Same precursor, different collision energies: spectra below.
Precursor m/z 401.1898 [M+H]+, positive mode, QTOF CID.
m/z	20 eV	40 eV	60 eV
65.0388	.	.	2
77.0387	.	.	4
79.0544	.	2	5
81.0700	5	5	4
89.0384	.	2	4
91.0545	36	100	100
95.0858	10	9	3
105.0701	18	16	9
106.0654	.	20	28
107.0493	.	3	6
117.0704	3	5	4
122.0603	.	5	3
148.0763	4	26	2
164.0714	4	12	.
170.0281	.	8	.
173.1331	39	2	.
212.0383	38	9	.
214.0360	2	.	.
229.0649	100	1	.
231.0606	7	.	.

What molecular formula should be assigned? C22H28N2O3S
Which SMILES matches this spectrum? CC(=O)NCc1ccc(S(=O)(=O)NCC2(c3ccccc3)CCCCC2)cc1
